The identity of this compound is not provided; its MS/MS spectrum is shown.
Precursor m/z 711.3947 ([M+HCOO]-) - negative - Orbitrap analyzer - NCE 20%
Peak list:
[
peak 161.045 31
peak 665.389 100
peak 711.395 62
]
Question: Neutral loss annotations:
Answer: CH2O2 (formic acid from the adduct) to 665.389
Question: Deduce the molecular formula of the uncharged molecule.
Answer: C36H58O11
Question: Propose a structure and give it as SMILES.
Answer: C1(CO)OC(OC2C(O)CC3C(=CCC4C3(C)C(=O)CC3(C)C(C(C)(O)C(O)CC=C(C)C)C(O)CC43C)C2(C)C)C(O)C(O)C1O
